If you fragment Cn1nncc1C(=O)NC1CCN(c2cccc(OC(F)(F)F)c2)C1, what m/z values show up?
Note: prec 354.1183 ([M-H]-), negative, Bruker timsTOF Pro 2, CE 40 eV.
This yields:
tall (> 30 %) | 176.032 84.991 82.041
medium (5–30 %) | 190.051
short (≤ 5 %) | 354.115 281.084 271.067 226.045 212.093 190.045 165.075 83.035
